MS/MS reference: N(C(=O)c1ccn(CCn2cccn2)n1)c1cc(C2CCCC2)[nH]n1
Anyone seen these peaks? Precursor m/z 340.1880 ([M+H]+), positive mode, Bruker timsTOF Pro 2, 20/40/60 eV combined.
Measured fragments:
93.045(21) (C5H5N2+)
95.024(78) (C4H3N2O+)
95.061(51) (C5H7N2+)
121.040(999) (C6H5N2O+)
189.078(210) (C9H9N4O+)
254.140(326) (C14H16N5+)
322.178(148) (C17H20N7+)
340.189(692) (C17H22N7O+)
